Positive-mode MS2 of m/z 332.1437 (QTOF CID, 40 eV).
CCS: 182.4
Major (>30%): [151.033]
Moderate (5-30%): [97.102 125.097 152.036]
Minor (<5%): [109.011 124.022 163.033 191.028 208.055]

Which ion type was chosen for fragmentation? [M+H]+. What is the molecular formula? C17H21N3O2S. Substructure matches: amide, benzene ring, thiazole. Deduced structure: O=C(CC1CCCCC1)NCC(=O)Nc1nc2ccccc2s1.
